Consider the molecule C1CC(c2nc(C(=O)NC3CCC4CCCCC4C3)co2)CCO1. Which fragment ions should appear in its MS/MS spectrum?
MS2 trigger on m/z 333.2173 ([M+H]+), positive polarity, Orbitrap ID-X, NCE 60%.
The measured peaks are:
strong (>30%): 81.070 [C6H9+] 95.085 [C7H11+]
medium (5-30%): 67.054 [C5H7+] 150.055 [C8H8NO2+] 152.071 [C8H10NO2+] 79.054 [C6H7+] 94.065 [C6H8N+]
